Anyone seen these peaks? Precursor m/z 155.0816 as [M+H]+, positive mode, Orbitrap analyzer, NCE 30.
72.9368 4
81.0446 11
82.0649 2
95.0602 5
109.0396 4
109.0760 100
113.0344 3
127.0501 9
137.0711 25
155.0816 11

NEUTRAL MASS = 154.0742
CANDIDATE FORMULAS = C7H10N2O2 (+0.6 ppm)
FORMULA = C7H10N2O2
PRECURSOR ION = C7H11N2O2+
FRAGMENTS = 137.0711 C7H9N2O+, 109.0760 C6H9N2+, 109.0396 C5H5N2O+, 95.0602 C5H7N2+, 81.0446 C4H5N2+
SMILES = n1c[nH]c(CC(C)C(=O)O)c1
